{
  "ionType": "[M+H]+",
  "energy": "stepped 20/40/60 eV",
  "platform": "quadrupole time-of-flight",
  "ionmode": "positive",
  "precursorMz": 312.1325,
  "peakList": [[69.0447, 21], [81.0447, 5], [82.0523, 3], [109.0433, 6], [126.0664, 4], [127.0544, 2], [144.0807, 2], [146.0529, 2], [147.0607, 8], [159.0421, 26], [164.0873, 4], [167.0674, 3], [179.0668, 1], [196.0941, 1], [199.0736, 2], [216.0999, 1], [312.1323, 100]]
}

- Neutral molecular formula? C15H16F3N3O
- Identify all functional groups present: amide, benzene ring, imidazole, trifluoromethyl
- Assigned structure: CC(Cc1ccccc1C(F)(F)F)NC(=O)Cn1ccnc1
- Structure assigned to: 2-(1H-imidazol-1-yl)-N-{1-[2-(trifluoromethyl)phenyl]propan-2-yl}acetamide
